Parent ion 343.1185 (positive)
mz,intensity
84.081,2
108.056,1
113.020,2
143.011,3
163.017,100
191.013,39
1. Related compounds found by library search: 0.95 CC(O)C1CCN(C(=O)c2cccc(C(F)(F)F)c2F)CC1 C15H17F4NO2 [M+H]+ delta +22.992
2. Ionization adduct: [M+H]+
3. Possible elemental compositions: C10H12F2N10O2 (-0.2 ppm), C11H20ClFN4O5 (+1.7 ppm), C15H14F4N4O (+2.5 ppm), C14H18F4O5 (+6.4 ppm), C14H27ClO3S2 (+6.5 ppm); 80 CHNOPSFCl formulas within 10 ppm
4. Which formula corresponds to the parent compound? C15H14F4N4O
5. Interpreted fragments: 191.013 C8H3F4O+
6. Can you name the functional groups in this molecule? amide, benzene ring, piperidine, trifluoromethyl, aryl fluoride
7. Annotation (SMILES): O=C(c1ccc(F)c(C(F)(F)F)c1)N1CCCCC1c1nc[nH]n1
8. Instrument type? Bruker timsTOF Pro 2
9. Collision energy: 60 eV
10. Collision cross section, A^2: 175.2
